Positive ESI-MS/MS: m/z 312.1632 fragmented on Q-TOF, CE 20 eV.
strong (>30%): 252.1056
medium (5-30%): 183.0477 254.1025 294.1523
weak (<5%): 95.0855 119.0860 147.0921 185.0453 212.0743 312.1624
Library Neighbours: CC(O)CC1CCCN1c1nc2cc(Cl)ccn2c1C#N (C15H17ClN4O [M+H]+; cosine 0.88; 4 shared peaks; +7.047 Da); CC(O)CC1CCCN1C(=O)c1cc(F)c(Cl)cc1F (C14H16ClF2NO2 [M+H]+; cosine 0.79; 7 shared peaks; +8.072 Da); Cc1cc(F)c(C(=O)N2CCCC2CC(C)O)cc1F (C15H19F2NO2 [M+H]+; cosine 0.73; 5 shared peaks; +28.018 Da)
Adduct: [M+H]+
Formula: C16H25NO3S
Precursor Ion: C16H26NO3S+
Neutral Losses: H2O (water) to 294.1523
Smiles: CCCc1ccc(S(=O)(=O)N2CCCC2CC(C)O)cc1
Name: 1-[1-(4-propylbenzenesulfonyl)pyrrolidin-2-yl]propan-2-ol
